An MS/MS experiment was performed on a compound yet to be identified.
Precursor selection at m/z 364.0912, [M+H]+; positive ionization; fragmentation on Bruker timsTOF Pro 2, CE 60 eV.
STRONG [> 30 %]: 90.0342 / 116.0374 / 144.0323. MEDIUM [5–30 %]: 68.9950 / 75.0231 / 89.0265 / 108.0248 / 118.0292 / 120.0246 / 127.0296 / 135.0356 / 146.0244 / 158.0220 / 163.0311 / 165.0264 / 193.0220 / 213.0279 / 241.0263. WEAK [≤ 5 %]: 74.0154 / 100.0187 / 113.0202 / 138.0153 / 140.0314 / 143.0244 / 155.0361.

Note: [M+H]+ assumed; M = 364.0912 - 1.0073 = 363.0839 Da.
115 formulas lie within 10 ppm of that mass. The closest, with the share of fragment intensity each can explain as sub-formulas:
C12H10FN9O4 -0.2 ppm, 97%
C14H13F4N3O4 -0.8 ppm, 100%
C13H14N7O4P -1.6 ppm, 94%
C17H12F3N3O3 +2.3 ppm, 100%
Explained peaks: C17H12F3N3O3 ties C14H13F4N3O4. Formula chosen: C17H12F3N3O3 (+2.3 ppm, RDBE 12).
Formulas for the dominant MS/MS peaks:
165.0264 C8H3F2N2+, loss of C9H10FNO3
144.0323 C8H4N2O+, loss of C9H9F3NO2
116.0374 C7H4N2+, loss of C10H9F3NO3
90.0342 C6H4N+, loss of C11H9F3N2O3
75.0231 C6H3+, loss of C11H10F3N3O3
Substructure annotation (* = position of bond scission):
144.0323 *c1ccc(-c2noc(*)n2)cc1
75.0231 *c1ccc(*)cc1
With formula C17H12F3N3O3, the structure that explains the spectrum is c1cc(C)cc(NC(=O)c2ccc(-c3noc(C(F)(F)F)n3)cc2)c1O.
